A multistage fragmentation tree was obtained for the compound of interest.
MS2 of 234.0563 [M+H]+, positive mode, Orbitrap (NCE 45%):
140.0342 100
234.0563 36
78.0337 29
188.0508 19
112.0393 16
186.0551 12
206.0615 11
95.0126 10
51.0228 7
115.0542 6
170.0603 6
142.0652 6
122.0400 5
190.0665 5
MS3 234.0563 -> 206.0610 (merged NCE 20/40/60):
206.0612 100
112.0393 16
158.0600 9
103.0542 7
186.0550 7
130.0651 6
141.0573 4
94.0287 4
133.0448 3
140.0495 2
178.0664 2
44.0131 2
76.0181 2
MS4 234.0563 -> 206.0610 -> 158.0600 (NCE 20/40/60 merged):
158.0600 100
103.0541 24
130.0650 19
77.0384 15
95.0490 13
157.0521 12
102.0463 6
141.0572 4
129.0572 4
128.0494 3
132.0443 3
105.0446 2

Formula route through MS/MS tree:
C12H9FNO3+ -(CO)-> C11H9FNO2+
What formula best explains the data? C12H8FNO3. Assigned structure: O=C(O)c1ccc(Oc2ccccc2F)nc1.
